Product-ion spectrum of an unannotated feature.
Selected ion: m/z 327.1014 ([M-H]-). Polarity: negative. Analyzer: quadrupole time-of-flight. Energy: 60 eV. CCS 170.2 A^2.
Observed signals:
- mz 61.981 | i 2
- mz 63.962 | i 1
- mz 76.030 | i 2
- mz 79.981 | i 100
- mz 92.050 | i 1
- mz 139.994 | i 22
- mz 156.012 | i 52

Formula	C14H20N2O5S
Smiles	CC(C)CN(CCC(=O)O)C(=O)c1ccc(S(N)(=O)=O)cc1
